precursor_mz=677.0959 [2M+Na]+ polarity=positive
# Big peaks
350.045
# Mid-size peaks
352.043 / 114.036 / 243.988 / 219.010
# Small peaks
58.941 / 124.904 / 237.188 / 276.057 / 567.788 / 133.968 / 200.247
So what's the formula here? C14H15Cl2N3O2. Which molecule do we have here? rac-(2R,3S)-N-(5,6-dichloro-1-methyl-1H-1,3-benzodiazol-2-yl)-3-methyloxolane-2-carboxamide. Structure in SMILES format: CC1CCOC1C(=O)Nc1nc2cc(Cl)c(Cl)cc2n1C. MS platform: Bruker timsTOF Pro 2. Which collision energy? 60 eV. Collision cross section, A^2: 249.9.
